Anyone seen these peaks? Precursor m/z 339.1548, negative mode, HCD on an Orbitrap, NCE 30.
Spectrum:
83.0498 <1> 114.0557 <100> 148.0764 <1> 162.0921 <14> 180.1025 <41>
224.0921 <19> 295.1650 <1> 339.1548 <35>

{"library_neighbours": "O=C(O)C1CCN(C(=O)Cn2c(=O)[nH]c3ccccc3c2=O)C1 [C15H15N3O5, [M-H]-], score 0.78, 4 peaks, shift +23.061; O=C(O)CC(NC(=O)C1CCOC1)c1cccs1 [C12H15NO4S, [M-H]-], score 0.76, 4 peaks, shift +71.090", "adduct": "[M-H]-", "candidate_formulas": "C19H29ClOS (-2.0 ppm), C12H20N8O4 (+3.9 ppm), C16H24N2O6 (-4.0 ppm); 21 CHNOPSFCl formulas within 5 ppm", "formula": "C16H24N2O6", "precursor_ion": "C16H23N2O6-", "rdbe": "6", "class": "Carboxylic acids and derivatives / Amino acids, peptides, and analogues", "smiles": "O=C(O)C1CCCN1C(=O)CCCCC(=O)N1CCCC1C(=O)O", "name": "Miridesap"}
